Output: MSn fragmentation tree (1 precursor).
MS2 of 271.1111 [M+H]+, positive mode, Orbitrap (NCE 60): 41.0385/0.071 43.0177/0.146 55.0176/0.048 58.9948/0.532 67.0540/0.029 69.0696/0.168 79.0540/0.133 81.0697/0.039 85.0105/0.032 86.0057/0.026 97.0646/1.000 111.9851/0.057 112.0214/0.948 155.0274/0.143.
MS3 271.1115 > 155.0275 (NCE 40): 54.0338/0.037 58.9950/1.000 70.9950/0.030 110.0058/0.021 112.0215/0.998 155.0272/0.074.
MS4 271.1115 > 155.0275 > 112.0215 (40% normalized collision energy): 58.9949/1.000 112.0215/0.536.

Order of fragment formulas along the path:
C12H19N2O3S+ -(C6H12O2)-> C6H7N2OS+ -(CHNO)-> C5H6NS+
- Neutral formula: C12H18N2O3S
- 2D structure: CC(O)c1ncc(C(=O)NC2(C)CCOCC2)s1
